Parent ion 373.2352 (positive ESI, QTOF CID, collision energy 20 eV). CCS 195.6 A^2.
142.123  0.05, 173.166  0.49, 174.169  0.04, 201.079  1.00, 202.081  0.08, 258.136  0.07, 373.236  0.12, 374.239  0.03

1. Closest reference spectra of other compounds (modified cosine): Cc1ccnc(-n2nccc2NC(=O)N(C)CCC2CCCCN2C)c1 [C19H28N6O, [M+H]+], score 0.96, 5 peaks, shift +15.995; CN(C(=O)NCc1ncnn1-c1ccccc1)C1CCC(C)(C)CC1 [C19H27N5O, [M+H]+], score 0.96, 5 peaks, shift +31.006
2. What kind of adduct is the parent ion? [M+H]+
3. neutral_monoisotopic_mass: 372.2274
4. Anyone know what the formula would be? C19H28N6O2
5. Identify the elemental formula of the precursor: C19H29N6O2+
6. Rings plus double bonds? 9
7. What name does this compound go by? 1-{2-[(2R,6S)-2,6-dimethylmorpholin-4-yl]ethyl}-1-methyl-3-[1-(4-methylpyridin-2-yl)-1H-pyrazol-5-yl]urea
8. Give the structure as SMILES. Cc1ccnc(-n2nccc2NC(=O)N(C)CCN2CC(C)OC(C)C2)c1
